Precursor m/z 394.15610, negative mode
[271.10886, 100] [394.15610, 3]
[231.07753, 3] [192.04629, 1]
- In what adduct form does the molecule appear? [M-H]-
- Formula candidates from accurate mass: C25H21N3O2 (0.0 ppm), C22H22FN3O3 (-2.9 ppm), C16H30ClN3O4S (-3.0 ppm), C19H32Cl2FNS (+4.4 ppm); 52 CHNOPSFCl formulas within 5 ppm
- What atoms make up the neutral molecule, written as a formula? C22H22FN3O3
- Inferred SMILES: O=C(Nc1ccc(CN2CCCC2=O)cc1)C1CC(=O)N(c2ccccc2F)C1
- Instrument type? Orbitrap ID-X
- Which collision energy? NCE 20
